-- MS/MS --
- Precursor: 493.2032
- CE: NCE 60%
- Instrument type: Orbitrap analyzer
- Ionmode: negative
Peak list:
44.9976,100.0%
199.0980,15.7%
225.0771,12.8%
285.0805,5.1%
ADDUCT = [M+HCOO]-
CANDIDATE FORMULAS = C24H28N6OS (+1.0 ppm), C17H34F2N2O7S (-1.1 ppm), C16H38ClN4O4PS (+2.2 ppm), C18H36ClF2N2O4P (-4.3 ppm); 88 CHNOPSFCl formulas within 5 ppm
FORMULA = C24H28N6OS
FRAGMENTS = 285.0805 C14H13N4OS-
SMILES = O=C(Cn1ccnc1-c1ccnc(N2CCSCC2)c1)N1CCN(c2ccccc2)CC1
NAME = 1-(4-PHENYLPIPERAZIN-1-YL)-2-{2-[2-(THIOMORPHOLIN-4-YL)PYRIDIN-4-YL]-1H-IMIDAZOL-1-YL}ETHAN-1-ONE
